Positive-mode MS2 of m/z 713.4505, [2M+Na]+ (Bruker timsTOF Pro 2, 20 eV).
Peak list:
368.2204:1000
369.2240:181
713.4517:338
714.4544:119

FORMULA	C21H31NO3
